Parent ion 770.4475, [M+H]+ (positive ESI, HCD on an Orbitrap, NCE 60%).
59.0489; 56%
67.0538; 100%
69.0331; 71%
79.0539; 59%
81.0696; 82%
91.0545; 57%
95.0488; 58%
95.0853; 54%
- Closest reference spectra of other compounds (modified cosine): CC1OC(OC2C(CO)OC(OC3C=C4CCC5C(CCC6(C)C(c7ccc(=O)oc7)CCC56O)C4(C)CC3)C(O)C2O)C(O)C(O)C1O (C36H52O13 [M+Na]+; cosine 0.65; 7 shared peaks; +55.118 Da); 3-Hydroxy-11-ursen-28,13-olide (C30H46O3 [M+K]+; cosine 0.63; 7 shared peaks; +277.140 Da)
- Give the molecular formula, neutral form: C43H63NO11
- Fragment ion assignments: 95.0488 C6H7O+, 81.0696 C6H9+, 79.0539 C6H7+, 69.0331 C4H5O+, 67.0538 C5H7+
- Class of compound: Phenylpropanoids and polyketides > Macrolides and analogues > Milbemycins
- Which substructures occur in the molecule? lactone; alcohol; methoxy
- Translate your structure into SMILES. COC1CC(OC2C(C)=CCC3CC(CC4(CCC(C)C(C5CCCCC5)O4)O3)OC(=O)C3C=C(C)C(=NO)C4OCC(=CC=CC2C)C34O)OC(C)C1O
- Name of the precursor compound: selamectin
